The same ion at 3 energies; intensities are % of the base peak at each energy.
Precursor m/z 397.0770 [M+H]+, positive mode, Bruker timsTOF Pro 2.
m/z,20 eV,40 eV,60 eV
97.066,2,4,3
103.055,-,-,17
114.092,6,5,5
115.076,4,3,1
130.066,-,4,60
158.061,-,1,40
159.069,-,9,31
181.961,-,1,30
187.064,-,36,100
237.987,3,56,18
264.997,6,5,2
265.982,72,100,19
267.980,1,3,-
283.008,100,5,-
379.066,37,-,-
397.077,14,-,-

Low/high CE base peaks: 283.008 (C11H12BrN2O2+) / 187.064 (C11H9NO2+).
fragments: 379.066 C17H20BrN2O3+, 283.008 C11H12BrN2O2+, 265.982 C11H9BrNO2+, 237.987 C10H9BrNO+, 187.064 C11H9NO2+, 181.961 C7H5BrN+, 159.069 C10H9NO+, 158.061 C10H8NO+
formula: C17H21BrN2O4
smiles: CC(C)(CCC(=O)O)NC(=O)C1CCN(c2ccccc2Br)C1=O
